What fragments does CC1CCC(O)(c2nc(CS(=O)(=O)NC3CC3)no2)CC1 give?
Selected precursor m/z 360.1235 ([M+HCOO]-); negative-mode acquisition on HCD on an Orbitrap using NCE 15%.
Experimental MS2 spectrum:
{250.157=999; 159.024=829; 314.119=287 (C13H20N3O4S-); 41.999=56; 103.982=32 (C2H2NO2S-)}
